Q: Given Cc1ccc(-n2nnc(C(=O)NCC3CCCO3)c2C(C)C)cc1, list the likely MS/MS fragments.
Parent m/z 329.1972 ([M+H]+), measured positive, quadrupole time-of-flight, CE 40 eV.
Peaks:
85.0648 <9%>; 91.0544 <10%>; 118.0653 <43%>; 131.0732 <7%>; 132.0808 <22%>; 156.0812 <7%>; 157.0890 <42%>; 158.0602 <20%>; 160.1125 <100%>; 172.1125 <51%>; 185.0841 <14%>; 200.1076 <43%>
Ion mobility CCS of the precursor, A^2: 185.2
